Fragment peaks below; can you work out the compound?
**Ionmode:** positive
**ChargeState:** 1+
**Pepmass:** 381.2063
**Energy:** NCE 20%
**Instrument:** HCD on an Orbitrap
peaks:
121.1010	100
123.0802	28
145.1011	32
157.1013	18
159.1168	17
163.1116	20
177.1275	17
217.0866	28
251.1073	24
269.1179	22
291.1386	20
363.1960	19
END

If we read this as [M+H-H2O]+, the neutral should be 381.2063 + 17.0033 = 398.2096 Da.
Mass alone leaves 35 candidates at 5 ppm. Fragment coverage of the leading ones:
C24H30O5 +0.7 ppm, 100%
C17H30N6O3S -1.1 ppm, 100%
C22H32F2O2S +1.2 ppm, 87%
C11H31N10O2PS +1.5 ppm, 93%
C19H31ClN4O3 +2.8 ppm, 93%
Coverage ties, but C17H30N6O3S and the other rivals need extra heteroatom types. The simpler C24H30O5 is right (+0.7 ppm; RDBE 10).
The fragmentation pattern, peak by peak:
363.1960 C24H27O3+, loss of water (H2O)
291.1386 C20H19O2+, loss of C4H10O2
269.1179 C17H17O3+, loss of C7H12O
251.1073 C17H15O2+, loss of C7H14O2
217.0866 C13H13O3+, loss of C11H16O
163.1116 C11H15O+, loss of C13H14O3
145.1011 C11H13+, loss of C13H16O4
123.0802 C8H11O+, loss of C16H18O3
121.1010 C9H13+, loss of C15H16O4
Fragment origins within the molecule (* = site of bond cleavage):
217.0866 *CC1Oc2c(CCCC(=O)O)cccc2C1*
121.1010 *C=CC(*)C(C)CC#CC
The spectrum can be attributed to beraprost, C24H30O5, CC#CCC(C)C(O)C=CC1C(O)CC2Oc3c(CCCC(=O)O)cccc3C21.
Which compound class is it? Fatty alcohols
